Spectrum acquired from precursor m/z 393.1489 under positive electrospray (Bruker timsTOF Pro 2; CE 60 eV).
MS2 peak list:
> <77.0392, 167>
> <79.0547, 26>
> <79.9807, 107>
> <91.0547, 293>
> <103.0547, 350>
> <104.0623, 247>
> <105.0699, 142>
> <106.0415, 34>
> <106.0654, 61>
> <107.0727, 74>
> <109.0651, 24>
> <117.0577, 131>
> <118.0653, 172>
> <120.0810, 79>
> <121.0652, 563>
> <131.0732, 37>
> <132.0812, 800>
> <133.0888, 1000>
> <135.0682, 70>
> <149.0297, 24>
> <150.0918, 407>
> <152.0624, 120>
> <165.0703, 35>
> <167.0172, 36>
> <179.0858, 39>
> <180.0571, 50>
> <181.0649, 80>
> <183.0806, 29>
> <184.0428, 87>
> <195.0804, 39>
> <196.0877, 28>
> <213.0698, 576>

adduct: [M+H]+
precursor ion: C19H25N2O5S+
fragments: 150.0918 C9H12NO+, 133.0888 C9H11N+, 132.0812 C9H10N+, 121.0652 C8H9O+, 103.0547 C8H7+
formula: C19H24N2O5S
rdbe: 9
smiles: COc1cccc(C(OC)C(=O)N(C)C(C)c2cccc(S(N)(=O)=O)c2)c1
